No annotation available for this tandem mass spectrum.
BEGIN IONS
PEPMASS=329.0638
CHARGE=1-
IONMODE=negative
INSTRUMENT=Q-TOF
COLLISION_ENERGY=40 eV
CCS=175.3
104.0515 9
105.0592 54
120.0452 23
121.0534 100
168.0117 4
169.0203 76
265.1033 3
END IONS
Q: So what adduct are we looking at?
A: [M-H]-
Q: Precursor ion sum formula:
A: C13H17N2O4S2-
Q: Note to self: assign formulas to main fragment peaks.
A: 169.0203 C7H7NO2S-; 168.0117 C7H6NO2S-
Q: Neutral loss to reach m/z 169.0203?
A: C6H10NO2S
Q: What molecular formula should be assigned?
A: C13H18N2O4S2
Q: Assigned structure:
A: CNS(=O)(=O)c1ccc(S(=O)(=O)N2CC=C(C)CC2)cc1
